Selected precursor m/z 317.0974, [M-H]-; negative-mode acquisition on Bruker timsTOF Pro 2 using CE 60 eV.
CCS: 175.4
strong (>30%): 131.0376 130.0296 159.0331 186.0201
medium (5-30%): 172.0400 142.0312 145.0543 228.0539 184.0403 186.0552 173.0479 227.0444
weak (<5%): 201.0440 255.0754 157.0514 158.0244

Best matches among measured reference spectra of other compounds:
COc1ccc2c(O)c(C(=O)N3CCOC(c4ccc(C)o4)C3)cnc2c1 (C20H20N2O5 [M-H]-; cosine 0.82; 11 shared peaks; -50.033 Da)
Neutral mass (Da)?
318.1038
Give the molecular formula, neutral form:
C16H18N2O3S
Which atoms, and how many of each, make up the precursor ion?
C16H17N2O3S-
Suggested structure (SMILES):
COc1ccc2c(O)c(C(=O)N3CCCSCC3)cnc2c1
